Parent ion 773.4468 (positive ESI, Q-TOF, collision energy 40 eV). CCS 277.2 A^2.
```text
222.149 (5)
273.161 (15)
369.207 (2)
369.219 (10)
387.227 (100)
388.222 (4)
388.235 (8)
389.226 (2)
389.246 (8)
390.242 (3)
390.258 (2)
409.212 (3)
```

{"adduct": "[2M+H]+", "neutral_mass": "386.2206", "formula": "C22H30N2O4", "fragments": "387.227 C22H31N2O4+; 369.219 C22H29N2O3+; 273.161 C16H21N2O2+; 222.149 C13H20NO2+", "rdbe": "9", "groups": "carboxylic acid, amide, benzene ring", "smiles": "C1(C(=O)NC2CCC(C(=O)NCC(C(=O)O)c3ccccc3)CC2)CCCC1"}
